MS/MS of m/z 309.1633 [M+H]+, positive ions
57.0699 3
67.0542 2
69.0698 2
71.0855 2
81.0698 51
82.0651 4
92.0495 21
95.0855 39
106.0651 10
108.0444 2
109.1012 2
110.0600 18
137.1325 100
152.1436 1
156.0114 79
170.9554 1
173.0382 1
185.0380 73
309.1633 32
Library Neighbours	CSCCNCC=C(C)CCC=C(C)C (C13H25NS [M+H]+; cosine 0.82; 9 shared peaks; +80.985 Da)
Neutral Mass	308.1558
Candidate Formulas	C14H18F2N6 (-0.3 ppm), C16H24N2O2S (+0.6 ppm), C16H21F5 (-1.0 ppm), C15H26ClFO3 (+1.9 ppm), C13H22F6O (-4.7 ppm); 13 CHNOPSFCl formulas within 5 ppm
Formula	C16H24N2O2S
Fragments	185.0380 C7H9N2O2S+, 156.0114 C6H6NO2S+, 137.1325 C10H17+, 95.0855 C7H11+, 92.0495 C6H6N+, 82.0651 C5H8N+, 81.0698 C6H9+, 57.0699 C4H9+
Diagnostic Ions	57.0699 = butyl cation
Class	Benzene and substituted derivatives / Benzenesulfonamides
Smiles	CC1(C)CC2CC(C)(CN2S(=O)(=O)c2cccc(N)c2)C1
Instrument	Orbitrap ID-X
Collision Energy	30% (normalized)
